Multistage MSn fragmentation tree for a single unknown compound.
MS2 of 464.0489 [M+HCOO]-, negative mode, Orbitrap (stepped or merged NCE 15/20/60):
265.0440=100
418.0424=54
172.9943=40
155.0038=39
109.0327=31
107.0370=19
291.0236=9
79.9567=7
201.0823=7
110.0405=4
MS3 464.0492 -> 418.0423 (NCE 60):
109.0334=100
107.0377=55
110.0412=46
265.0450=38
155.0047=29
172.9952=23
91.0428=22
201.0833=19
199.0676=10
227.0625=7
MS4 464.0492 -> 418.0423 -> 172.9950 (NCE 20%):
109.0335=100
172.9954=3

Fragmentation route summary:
C20H16ClFN3O5S- -(CH2O2)-> C19H14ClFN3O3S-
FORMULA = C19H15ClFN3O3S
SMILES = O=C(Nc1ccc(Cl)cc1)Nc1ccc(S(=O)(=O)Nc2ccc(F)cc2)cc1
